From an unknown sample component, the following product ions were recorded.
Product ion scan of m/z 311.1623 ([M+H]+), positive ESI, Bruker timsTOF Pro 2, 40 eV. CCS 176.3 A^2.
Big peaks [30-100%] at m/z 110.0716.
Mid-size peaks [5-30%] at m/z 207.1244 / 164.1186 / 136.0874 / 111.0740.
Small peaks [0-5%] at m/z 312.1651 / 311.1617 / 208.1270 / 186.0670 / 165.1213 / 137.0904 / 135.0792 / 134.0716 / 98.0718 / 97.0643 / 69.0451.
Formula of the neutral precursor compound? C16H18N6O
In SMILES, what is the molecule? Cn1ccnc1N1CCC(NC(=O)c2ccc(C#N)cn2)CC1
